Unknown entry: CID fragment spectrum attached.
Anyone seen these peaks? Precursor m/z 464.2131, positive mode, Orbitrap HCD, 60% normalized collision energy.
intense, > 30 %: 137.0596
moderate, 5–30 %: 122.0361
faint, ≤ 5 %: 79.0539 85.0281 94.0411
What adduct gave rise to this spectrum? [M+NH4]+
What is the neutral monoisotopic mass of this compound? 446.1788
Which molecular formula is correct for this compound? C20H30O11
Count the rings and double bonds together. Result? 6
Proposed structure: O=C(OCc1ccc(OC2OC(CO)C(O)C(O)C2O)c(OC)c1)C(O)C(C)(O)CC
